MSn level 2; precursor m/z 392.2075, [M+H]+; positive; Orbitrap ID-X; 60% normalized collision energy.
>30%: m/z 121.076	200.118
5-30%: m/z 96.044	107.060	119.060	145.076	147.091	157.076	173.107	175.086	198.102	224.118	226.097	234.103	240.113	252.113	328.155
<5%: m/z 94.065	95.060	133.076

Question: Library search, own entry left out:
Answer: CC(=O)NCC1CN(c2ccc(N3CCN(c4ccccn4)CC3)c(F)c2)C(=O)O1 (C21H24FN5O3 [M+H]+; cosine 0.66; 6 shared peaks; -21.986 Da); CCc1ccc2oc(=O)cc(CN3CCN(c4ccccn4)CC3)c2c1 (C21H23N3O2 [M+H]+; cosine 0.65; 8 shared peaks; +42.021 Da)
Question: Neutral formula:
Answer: C22H25N5O2
Question: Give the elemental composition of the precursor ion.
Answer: C22H26N5O2+
Question: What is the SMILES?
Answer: CCOC(=O)c1nc2cc(C)c(C)cc2nc1N1CCN(c2ccccn2)CC1
Question: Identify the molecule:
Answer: ETHYL 6,7-DIMETHYL-3-[4-(PYRIDIN-2-YL)PIPERAZIN-1-YL]QUINOXALINE-2-CARBOXYLATE
